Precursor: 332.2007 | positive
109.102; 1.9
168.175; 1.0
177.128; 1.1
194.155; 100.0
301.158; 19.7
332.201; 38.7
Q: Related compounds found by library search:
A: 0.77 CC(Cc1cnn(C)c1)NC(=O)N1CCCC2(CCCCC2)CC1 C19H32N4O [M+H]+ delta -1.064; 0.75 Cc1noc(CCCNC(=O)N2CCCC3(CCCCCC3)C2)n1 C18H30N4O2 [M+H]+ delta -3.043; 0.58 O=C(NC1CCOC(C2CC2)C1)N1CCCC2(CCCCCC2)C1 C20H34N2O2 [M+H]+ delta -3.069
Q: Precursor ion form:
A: [M+H]+
Q: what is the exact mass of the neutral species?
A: 331.1930
Q: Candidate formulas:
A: C15H29N3O3S (+1.4 ppm), C11H28F2N5O2P (-4.4 ppm), C11H25N9OS (+9.5 ppm); 21 CHNOPSFCl formulas within 10 ppm
Q: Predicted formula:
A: C15H29N3O3S
Q: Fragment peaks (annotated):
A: 301.158 C14H25N2O3S+; 194.155 C12H20NO+
Q: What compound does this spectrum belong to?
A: N-[2-(methylsulfamoyl)ethyl]-9-azaspiro[5.6]dodecane-9-carboxamide
Q: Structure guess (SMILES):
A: CNS(=O)(=O)CCNC(=O)N1CCCC2(CCCCC2)CC1
Q: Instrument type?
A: Bruker timsTOF Pro 2
Q: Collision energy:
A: 20 eV
Q: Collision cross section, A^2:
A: 263.3
